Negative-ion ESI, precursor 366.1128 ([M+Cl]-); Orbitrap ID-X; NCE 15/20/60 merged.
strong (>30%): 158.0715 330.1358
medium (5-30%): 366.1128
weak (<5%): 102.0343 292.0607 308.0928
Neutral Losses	ClH (hydrogen chloride) to 330.1358
Formula	C19H17N5O
Groups	amide, nitrile, benzene ring, pyridine, pyrazole
Smiles	Cc1cc(-c2ccncc2)nn1CCNC(=O)c1cccc(C#N)c1
